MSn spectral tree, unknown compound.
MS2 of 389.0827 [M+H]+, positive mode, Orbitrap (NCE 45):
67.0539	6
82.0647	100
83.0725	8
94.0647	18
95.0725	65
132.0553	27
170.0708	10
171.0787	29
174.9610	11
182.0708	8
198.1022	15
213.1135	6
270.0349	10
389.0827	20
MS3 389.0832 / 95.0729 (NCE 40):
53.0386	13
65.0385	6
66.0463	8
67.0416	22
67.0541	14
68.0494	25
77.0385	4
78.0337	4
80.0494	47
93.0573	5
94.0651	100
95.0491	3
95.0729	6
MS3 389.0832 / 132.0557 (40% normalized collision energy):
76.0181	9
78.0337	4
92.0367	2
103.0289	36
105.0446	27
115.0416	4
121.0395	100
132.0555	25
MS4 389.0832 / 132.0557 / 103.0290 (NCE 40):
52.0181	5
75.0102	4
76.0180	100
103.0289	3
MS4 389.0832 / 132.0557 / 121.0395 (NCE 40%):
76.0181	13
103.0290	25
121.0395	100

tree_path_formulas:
C18H18ClN4O2S+, minus C12H9ClN3O2S gives C6H9N+
C18H18ClN4O2S+, minus C11H12ClNO2S gives C7H6N3+, minus CH3N gives C6H3N2+
- Neutral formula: C18H17ClN4O2S
- Output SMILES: N#Cc1ccc(N2CC3CCN(S(=O)(=O)c4ccccc4Cl)C3C2)nc1
- Name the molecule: 6-[1-(2-chlorobenzenesulfonyl)-octahydropyrrolo[2,3-c]pyrrol-5-yl]pyridine-3-carbonitrile
